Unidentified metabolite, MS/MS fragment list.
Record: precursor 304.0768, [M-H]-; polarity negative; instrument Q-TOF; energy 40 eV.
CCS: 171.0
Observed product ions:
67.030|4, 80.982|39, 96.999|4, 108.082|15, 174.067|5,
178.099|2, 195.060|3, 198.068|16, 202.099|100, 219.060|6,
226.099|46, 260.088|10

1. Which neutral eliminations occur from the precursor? CO2 (carbon dioxide) to 260.088
2. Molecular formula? C14H15N3O3S
3. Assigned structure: O=C(O)c1csc(NC(=O)c2ccnn2CC2CCC2)c1
